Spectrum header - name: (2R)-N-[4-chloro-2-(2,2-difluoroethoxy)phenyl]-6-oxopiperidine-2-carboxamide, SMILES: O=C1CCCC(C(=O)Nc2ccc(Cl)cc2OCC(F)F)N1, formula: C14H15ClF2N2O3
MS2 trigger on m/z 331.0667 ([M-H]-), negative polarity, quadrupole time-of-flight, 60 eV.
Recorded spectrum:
BIG PEAKS (over 30%): 111.0008 [C6H4Cl-] 132.0090 [C7H2NO2-] 167.9854 [C7H3ClNO2-]. MID-SIZE PEAKS (5 to 30%): 76.0191 [C5H2N-] 142.0063 [C6H5ClNO-]. SMALL PEAKS (up to 5%): 130.0277 151.9884.
CCS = 171.5
